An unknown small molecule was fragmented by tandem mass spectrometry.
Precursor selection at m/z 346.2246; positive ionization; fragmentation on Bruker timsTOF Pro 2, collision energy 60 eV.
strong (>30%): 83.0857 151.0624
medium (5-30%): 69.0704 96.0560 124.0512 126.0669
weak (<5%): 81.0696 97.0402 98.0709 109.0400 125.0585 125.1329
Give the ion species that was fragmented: [M+H]+. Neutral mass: 345.2165. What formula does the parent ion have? C18H28N5O2+. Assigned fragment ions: 151.0624 C6H7N4O+, 83.0857 C6H11+, 69.0704 C5H9+. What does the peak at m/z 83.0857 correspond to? C6H11+. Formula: C18H27N5O2. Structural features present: amide. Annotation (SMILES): CC(C)C1CCC(C(=O)N(C)Cc2nnc3c(=O)n(C)ccn23)CC1.
